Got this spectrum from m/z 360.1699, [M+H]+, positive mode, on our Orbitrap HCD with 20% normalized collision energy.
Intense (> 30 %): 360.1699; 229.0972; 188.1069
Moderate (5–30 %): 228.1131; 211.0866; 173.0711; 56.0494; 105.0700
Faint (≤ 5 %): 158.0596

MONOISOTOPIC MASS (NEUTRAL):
359.1634
Molecular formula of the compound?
C22H21N3O2
Interpreted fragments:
228.1131 C13H14N3O+; 211.0866 C13H11N2O+; 188.1069 C12H14NO+; 173.0711 C10H9N2O+; 56.0494 C3H6N+
Groups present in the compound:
amide, benzene ring
Structural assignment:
Cc1ccccc1CC(=O)N1CC(n2nc(-c3ccccc3)ccc2=O)C1
